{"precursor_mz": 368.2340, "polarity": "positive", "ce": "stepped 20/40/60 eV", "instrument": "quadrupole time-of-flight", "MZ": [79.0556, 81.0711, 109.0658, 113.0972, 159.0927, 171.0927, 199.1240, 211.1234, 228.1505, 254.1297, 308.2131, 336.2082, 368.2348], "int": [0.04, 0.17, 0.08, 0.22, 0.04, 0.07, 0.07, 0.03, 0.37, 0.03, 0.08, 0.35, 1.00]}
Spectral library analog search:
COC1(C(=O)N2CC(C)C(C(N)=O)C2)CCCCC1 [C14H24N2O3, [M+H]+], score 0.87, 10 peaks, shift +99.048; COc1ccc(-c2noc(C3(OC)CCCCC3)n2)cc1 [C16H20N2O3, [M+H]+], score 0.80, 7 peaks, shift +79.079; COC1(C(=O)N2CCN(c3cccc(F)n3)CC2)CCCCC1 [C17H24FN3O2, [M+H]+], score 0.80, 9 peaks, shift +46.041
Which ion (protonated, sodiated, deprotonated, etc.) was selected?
[M+H]+
What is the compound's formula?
C22H29N3O2
Neutral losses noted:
CH4O (methanol) to 336.2082
Present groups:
amide, methoxy, benzene ring, piperidine, imidazole
Canonical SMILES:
C1CCC(c2nc(-c3ccccc3)c[nH]2)CN1C(=O)C1(OC)CCCCC1
Name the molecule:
1-(1-methoxycyclohexanecarbonyl)-3-(4-phenyl-1H-imidazol-2-yl)piperidine
